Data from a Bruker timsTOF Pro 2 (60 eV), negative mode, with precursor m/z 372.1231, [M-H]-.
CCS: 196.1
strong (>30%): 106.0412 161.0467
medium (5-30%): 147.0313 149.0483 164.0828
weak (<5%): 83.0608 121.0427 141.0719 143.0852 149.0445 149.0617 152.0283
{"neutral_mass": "373.1306", "precursor_ion": "C18H19ClN5O2-", "fragments": "161.0467 C7H5N4O-, 152.0283 C8H7ClN-, 147.0313 C6H3N4O-, 106.0412 C5H4N3-", "formula": "C18H20ClN5O2", "rdbe": "11", "groups": "tertiary amine, aniline nitrogen, benzene ring, morpholine, pyrimidine, aryl chloride", "name": "N-[2-(3-chlorophenyl)-2-(morpholin-4-yl)ethyl]-3-methyl-[1,2]oxazolo[5,4-d]pyrimidin-4-amine", "smiles": "Cc1noc2ncnc(NCC(c3cccc(Cl)c3)N3CCOCC3)c12"}
